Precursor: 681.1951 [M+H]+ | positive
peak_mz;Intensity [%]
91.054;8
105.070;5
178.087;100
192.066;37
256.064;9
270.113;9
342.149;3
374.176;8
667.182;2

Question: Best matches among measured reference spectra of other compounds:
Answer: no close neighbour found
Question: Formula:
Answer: C34H36N2O9S2
Question: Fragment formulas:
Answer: 270.113 C16H16NO3+, 256.064 C11H14NO4S+, 178.087 C10H12NO2+, 105.070 C8H9+, 91.054 C7H7+
Question: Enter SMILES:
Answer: COC(=O)CN(c1ccc(CN(c2ccc(OCc3ccc(C)cc3)c(C(=O)OC)c2)S(=O)(=O)Cc2ccccc2)cc1)S(C)(=O)=O
Question: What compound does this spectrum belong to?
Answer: PTP1B-IN-2
Question: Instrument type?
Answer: Orbitrap ID-X
Question: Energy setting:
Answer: NCE 15%
